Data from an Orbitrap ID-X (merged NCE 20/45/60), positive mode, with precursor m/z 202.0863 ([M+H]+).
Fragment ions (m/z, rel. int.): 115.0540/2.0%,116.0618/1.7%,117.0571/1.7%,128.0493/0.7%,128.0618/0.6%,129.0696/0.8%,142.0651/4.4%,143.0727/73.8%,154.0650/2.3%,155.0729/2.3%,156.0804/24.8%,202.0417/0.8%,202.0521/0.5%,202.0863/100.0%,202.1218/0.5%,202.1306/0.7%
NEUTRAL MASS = 201.0790
PRECURSOR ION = C12H12NO2+
FRAGMENTS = 156.0804 C11H10N+, 143.0727 C10H9N+, 142.0651 C10H8N+
NEUTRAL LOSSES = CH2O2 (formic acid (or H2O + CO)) to 156.0804; C2H4O2 (acetic acid) to 142.0651
FORMULA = C12H11NO2
RDBE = 8
GROUPS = carboxylic acid, benzene ring, pyridine
NAME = 4-quinolinepropanoic acid
SMILES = O=C(O)CCc1ccnc2ccccc12
